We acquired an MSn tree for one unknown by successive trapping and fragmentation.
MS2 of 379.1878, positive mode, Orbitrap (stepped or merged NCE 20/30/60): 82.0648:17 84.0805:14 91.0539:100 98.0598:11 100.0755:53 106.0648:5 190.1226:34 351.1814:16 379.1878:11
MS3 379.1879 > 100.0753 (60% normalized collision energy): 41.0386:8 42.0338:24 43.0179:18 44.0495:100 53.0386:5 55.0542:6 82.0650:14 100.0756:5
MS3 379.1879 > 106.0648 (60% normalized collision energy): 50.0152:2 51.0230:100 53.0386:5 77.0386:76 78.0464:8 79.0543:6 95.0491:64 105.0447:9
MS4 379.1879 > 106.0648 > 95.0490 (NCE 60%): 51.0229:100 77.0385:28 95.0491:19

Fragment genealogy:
C20H23N6O2+ -(C15H13N5O)-> C5H10NO+
C20H23N6O2+ -(C13H15N5O2)-> C7H8N+
Fragmented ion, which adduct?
[M+H]+
State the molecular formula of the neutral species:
C20H22N6O2
Structure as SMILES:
O=C(CN1CCC(OCc2ccccc2)C1)Nc1cccc(-c2nn[nH]n2)c1
